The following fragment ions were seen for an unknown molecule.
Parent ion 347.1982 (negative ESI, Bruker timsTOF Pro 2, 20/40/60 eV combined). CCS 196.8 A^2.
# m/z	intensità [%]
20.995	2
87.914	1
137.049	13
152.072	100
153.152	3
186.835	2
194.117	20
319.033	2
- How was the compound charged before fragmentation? [M-H]-
- Formula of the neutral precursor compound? C19H28N2O4
- Resolved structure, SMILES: COc1cc(NC(=O)C2(CC(=O)NC(C)C)CCCC2)cc(OC)c1
